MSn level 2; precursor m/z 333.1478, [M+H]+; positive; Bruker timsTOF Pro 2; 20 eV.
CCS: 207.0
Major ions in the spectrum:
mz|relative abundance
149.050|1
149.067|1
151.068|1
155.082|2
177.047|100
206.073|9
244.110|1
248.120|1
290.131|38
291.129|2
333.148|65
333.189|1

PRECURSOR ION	C15H18FN6O2+
FORMULA	C15H17FN6O2
SMILES	Cc1nnnn1-c1ccc(C(=O)N2CC(=O)NCC2(C)C)c(F)c1
